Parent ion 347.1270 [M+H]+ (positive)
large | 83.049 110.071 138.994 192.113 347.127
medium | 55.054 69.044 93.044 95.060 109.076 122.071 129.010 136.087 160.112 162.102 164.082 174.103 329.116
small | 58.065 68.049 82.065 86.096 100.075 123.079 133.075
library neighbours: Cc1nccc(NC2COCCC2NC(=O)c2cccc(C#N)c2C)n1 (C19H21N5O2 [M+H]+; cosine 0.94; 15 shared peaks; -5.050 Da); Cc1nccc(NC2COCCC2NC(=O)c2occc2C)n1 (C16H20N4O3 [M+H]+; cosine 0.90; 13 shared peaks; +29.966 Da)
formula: C17H19ClN4O2
precursor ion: C17H20ClN4O2+
smiles: n1ccc(NC2COCCC2NC(=O)c2ccc(Cl)cc2)nc1C
instrument: Orbitrap ID-X
collision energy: stepped or merged NCE 20/45/60
